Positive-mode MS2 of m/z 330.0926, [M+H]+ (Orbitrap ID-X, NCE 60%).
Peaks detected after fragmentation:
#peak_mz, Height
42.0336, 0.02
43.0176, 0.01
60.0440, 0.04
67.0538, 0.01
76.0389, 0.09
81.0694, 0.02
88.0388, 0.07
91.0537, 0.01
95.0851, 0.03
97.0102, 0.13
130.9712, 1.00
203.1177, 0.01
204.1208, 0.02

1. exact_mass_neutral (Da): 329.0852
2. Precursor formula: C15H21ClNO3S+
3. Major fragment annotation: 130.9712 C5H4ClS+, 95.0851 C7H11+, 88.0388 C3H6NO2+, 76.0389 C2H6NO2+, 60.0440 C2H6NO+
4. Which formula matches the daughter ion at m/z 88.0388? C3H6NO2+
5. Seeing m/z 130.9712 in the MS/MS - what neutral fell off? C10H17NO3
6. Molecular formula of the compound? C15H20ClNO3S
7. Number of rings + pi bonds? 6
8. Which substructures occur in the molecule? carboxylic acid; amide; thiophene; aryl chloride
9. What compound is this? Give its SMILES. CC(=O)N(CC(=O)O)CC1(c2ccc(Cl)s2)CCCCC1
